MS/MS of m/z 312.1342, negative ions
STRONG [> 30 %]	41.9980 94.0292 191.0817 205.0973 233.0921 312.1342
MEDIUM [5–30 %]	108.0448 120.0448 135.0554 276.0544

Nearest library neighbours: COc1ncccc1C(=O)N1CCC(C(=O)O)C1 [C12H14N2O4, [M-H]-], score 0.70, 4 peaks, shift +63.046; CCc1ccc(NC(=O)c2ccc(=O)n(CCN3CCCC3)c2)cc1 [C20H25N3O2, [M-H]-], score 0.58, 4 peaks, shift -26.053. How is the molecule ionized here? [M-H]-. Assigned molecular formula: C17H19N3O3. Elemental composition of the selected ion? C17H18N3O3-. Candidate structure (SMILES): O=C(NCC(O)c1ccccn1)c1ccnc(OCC2CC2)c1. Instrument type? Orbitrap ID-X. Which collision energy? NCE 30.
